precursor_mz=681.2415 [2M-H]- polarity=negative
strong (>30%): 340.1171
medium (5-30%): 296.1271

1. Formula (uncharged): C17H18F3NO3
2. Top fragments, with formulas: 340.1171 C17H17F3NO3-; 296.1271 C16H17F3NO-
3. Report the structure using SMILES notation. FC(F)(F)c1ccccc1C1CC1C(=O)N1CCC(C)(C(=O)O)C1
4. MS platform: Bruker timsTOF Pro 2
5. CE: 40 eV
6. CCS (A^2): 247.4
